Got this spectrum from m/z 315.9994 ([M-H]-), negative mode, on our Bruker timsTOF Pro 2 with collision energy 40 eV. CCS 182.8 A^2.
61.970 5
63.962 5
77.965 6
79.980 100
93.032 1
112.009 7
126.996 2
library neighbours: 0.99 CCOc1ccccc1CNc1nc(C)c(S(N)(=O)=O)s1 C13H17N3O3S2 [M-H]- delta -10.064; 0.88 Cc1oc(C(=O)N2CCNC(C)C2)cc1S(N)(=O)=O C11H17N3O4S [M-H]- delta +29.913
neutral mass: 317.0059
candidate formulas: C13H7ClF3NO3 (+0.1 ppm), C11H12ClN3O2S2 (+2.3 ppm), C10H12N3O3PS2 (+2.9 ppm); 74 CHNOPSFCl formulas within 10 ppm
formula: C11H12ClN3O2S2
fragments: 112.009 C4H4N2S-; 79.980 H2NO2S-; 77.965 NO2S-; 63.962 O2S-; 61.970 NOS-
groups: sulfonamide; benzene ring; thiazole; aryl chloride
smiles: Cc1nc(NCc2ccccc2Cl)sc1S(N)(=O)=O
name: 2-{[(2-chlorophenyl)methyl]amino}-4-methyl-1,3-thiazole-5-sulfonamide
